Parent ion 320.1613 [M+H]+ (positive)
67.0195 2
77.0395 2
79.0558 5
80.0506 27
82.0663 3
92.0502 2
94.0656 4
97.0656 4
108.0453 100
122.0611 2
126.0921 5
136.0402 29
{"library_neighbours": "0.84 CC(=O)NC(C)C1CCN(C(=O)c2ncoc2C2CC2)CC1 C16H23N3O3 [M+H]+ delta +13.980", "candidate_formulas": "C16H27ClFNS (+1.1 ppm), C16H21N3O4 (+2.6 ppm), C13H25ClF3NO2 (+4.5 ppm), C11H21F4N3O3 (+6.6 ppm), C15H24F2NO2P (+8.6 ppm); 30 CHNOPSFCl formulas within 10 ppm", "formula": "C16H21N3O4", "fragments": "136.0402 C7H6NO2+; 108.0453 C6H6NO+; 80.0506 C5H6N+", "smiles": "Oc1cc(C(=O)N2CC3COCCC3(C(=O)NC)C2)cc(C)n1", "name": "(3aR,7aR)-2-(2-hydroxy-6-methylpyridine-4-carbonyl)-N-methyl-octahydropyrano[3,4-c]pyrrole-7a-carboxamide", "instrument": "Bruker timsTOF Pro 2", "collision_energy": "60 eV", "ccs": "180.0"}
